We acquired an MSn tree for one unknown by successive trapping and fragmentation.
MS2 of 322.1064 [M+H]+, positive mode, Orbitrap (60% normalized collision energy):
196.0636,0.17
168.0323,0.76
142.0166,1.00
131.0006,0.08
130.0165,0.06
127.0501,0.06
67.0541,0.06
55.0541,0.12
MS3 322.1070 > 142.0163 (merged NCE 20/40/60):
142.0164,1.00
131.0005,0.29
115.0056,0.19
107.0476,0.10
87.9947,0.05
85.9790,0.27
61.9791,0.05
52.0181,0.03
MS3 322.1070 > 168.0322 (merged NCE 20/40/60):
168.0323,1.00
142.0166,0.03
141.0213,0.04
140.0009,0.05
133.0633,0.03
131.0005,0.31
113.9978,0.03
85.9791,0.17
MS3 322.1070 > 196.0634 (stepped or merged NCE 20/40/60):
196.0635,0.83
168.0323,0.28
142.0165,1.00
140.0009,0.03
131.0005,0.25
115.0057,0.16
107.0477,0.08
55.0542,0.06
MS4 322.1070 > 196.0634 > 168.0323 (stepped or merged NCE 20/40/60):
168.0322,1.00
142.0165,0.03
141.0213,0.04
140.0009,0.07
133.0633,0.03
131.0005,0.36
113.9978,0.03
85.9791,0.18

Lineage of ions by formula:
C14H17ClN5O2+ -(C9H12N2O2)-> C5H5ClN3+
C14H17ClN5O2+ -(C7H10N2O2)-> C7H7ClN3+
C14H17ClN5O2+ -(C5H6N2O2)-> C9H11ClN3+ -(C2H4)-> C7H7ClN3+
{"formula": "C14H16ClN5O2", "smiles": "COc1cnc(OC2CCN(c3ncc(Cl)cn3)CC2)nc1", "name": "5-chloro-2-{4-[(5-methoxypyrimidin-2-yl)oxy]piperidin-1-yl}pyrimidine"}
